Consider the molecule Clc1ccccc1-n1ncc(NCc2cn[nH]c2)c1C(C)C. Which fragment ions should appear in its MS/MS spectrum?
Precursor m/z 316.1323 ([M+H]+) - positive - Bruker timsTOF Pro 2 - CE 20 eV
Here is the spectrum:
81.045:0.08 = C4H5N2+, 109.076:0.03 = C6H9N2+, 110.084:0.03 = C6H10N2+, 162.103:0.10, 172.088:0.02 = C10H10N3+, 180.058:0.04, 189.114:0.11 = C10H13N4+, 190.121:0.07, 194.049:0.04 = C9H9ClN3+, 219.069:0.43 = C12H12ClN2+, 221.084:0.03 = C12H14ClN2+, 231.070:0.03 = C13H12ClN2+, 235.087:0.05 = C12H14ClN3+, 236.095:0.20 = C12H15ClN3+, 248.097:0.03 = C13H15ClN3+, 299.106:0.08 = C16H16ClN4+, 316.133:1.00 = C16H19ClN5+
Ion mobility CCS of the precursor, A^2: 175.0
